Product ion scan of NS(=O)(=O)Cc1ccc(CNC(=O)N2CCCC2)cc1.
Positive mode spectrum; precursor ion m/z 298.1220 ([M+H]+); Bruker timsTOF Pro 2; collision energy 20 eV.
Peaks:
72.081: I = 10.9 (C4H10N+)
98.061: I = 9.8 (C5H8NO+)
184.043: I = 4.5 (C8H10NO2S+)
217.134: I = 100.0 (C13H17N2O+)
298.123: I = 23.4 (C13H20N3O3S+)
